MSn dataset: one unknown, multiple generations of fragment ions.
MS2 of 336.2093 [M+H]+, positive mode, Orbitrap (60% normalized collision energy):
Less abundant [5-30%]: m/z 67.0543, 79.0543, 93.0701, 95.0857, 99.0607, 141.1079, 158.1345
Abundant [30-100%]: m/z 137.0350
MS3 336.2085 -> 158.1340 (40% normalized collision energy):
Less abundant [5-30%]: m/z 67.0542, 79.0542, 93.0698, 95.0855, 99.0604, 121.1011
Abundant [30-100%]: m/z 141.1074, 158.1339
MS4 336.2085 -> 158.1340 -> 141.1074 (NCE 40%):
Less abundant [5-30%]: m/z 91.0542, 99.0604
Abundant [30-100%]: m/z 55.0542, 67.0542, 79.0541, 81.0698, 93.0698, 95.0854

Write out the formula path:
C18H27FN3O2+ -(C9H10N2O2)-> C9H17FN+ -(H3N)-> C9H14F+
{"formula": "C18H26FN3O2", "smiles": "c1cc(NC(=O)N2C3CCC2CC(CCF)C3)c(OC(C)C)cn1"}
